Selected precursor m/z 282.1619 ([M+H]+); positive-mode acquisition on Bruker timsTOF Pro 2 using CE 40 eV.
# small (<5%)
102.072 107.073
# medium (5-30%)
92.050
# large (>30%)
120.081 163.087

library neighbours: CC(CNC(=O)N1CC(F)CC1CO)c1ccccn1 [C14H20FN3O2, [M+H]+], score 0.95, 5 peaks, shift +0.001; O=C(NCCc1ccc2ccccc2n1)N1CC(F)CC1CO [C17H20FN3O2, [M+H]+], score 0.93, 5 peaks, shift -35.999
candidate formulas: C16H24ClNO (-0.1 ppm), C15H24NO2P (+0.6 ppm), C14H20FN3O2 (+2.4 ppm), C17H19N3O (+6.4 ppm); 13 CHNOPSFCl formulas within 10 ppm
formula: C14H20FN3O2
fragments: 163.087 C9H11N2O+, 120.081 C8H10N+, 92.050 C6H6N+
rdbe: 6
groups: alcohol, urea, pyridine, pyrrolidine
smiles: C1(CO)CC(F)CN1C(=O)NCCc1ncccc1C
name: 4-fluoro-2-(hydroxymethyl)-N-[2-(3-methylpyridin-2-yl)ethyl]pyrrolidine-1-carboxamide
